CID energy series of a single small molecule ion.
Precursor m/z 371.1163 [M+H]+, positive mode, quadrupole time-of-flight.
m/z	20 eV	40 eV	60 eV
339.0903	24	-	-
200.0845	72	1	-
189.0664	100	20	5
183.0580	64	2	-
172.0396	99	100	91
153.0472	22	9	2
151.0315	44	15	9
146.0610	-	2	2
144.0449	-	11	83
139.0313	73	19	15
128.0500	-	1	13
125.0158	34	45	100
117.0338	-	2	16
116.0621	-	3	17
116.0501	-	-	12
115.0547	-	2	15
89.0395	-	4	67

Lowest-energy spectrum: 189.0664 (C10H9N2O2+) on top. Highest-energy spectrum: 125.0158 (C7H6Cl+) on top.
- Predicted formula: C20H19ClN2O3
- Give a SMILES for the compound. COCCC(NC(=O)c1c[nH]c(=O)c2ccccc12)c1ccc(Cl)cc1
